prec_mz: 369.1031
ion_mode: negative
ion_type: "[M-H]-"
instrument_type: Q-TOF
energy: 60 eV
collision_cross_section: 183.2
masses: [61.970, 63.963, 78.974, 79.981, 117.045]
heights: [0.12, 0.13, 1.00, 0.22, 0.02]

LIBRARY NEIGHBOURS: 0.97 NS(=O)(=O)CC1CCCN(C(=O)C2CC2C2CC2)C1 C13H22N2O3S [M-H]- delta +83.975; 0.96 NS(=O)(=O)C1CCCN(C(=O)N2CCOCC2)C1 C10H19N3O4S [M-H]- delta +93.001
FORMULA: C18H18N4O3S
FRAGMENTS: 79.981 H2NO2S-; 78.974 HNO2S-; 63.963 O2S-; 61.970 NOS-
SMILES: NS(=O)(=O)Cc1ccc(NC(=O)c2cnn(Cc3ccccc3)c2)cc1
